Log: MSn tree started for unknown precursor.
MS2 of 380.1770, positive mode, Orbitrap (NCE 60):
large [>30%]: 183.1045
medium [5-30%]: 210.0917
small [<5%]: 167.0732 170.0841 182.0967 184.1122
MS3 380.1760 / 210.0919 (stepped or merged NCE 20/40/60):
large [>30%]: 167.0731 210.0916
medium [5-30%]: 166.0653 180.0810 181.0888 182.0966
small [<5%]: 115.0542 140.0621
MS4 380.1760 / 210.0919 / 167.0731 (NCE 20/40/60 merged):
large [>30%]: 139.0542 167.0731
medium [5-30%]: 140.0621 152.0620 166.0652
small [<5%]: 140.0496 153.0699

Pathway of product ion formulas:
C25H22N3O+, minus C11H10N2 gives C14H12NO+, minus C2H3O gives C12H9N+
Question: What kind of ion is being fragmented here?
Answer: [M+H]+
Question: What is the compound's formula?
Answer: C25H21N3O
Question: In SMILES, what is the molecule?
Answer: N(C(=O)Cc1ccc(-c2ccnc(C)c2)cc1)c1ccc(-c2cccnc2)cc1
Question: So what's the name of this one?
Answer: Wnt-C59
